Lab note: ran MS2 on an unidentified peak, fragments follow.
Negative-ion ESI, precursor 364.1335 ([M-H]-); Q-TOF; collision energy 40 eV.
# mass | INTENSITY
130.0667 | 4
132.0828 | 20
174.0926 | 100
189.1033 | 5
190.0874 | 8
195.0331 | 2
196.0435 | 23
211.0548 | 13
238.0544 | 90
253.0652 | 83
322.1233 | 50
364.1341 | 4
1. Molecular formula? C17H23N3O4S
2. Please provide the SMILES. CC(=O)N1CCCc2cc(S(=O)(=O)NC3CCCCNC3=O)ccc21
